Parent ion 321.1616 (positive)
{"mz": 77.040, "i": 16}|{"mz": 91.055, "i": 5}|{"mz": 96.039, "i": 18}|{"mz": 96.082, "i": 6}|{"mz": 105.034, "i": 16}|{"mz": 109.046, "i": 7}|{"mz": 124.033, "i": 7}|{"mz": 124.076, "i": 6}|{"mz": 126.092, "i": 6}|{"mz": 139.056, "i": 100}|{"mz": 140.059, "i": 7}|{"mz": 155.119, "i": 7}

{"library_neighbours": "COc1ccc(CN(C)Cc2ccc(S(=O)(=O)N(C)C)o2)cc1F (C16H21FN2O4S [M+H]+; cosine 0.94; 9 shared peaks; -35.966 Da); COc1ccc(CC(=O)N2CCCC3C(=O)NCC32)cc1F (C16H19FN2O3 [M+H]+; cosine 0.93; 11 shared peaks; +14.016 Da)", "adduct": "[M+H]+", "neutral_mass": "320.1536", "candidate_formulas": "C10H21FN8OS (+0.1 ppm), C17H21FN2O3 (+2.2 ppm), C13H20N8S (+3.6 ppm), C14H25ClF4O (+4.1 ppm), C11H23F3N2O5 (-4.9 ppm); 35 CHNOPSFCl formulas within 10 ppm", "formula": "C17H21FN2O3", "fragments": "155.119 C8H15N2O+; 139.056 C8H8FO+; 96.039 C6H5F+", "groups": "amide; lactam; methoxy; benzene ring; piperidine; aryl fluoride", "smiles": "COc1ccc(CC(=O)N2CCCC3C(=O)N(C)CC32)cc1F", "instrument": "Bruker timsTOF Pro 2", "collision_energy": "60 eV", "ccs": "178.5"}
